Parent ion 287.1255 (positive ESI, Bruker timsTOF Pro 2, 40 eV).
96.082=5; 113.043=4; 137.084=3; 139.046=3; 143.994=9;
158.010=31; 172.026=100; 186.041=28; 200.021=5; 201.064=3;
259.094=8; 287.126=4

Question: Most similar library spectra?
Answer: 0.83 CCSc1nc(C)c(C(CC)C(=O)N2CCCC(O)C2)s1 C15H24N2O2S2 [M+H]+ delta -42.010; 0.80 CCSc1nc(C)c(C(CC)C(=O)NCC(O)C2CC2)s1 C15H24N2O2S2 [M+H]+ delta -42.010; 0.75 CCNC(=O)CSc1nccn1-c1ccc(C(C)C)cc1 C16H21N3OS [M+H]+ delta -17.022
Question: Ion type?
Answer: [M+H]+
Question: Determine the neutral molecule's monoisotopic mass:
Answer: 286.1174
Question: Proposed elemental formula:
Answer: C13H22N2OS2
Question: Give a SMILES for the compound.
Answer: CCSc1nc(C)c(C(CC)C(=O)N(C)CC)s1
